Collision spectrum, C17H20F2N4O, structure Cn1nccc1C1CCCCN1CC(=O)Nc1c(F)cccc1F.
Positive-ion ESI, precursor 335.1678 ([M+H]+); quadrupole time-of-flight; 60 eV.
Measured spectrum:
80.051 (10), 82.066 (9, C5H8N+), 93.058 (13), 94.066 (18), 95.062 (100), 96.082 (12, C6H10N+), 108.082 (15), 109.078 (19), 119.062 (15), 120.073 (11), 121.077 (18), 133.077 (22), 134.084 (8, C8H10N2+), 135.092 (42), 149.108 (27)
Collision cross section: 172.9
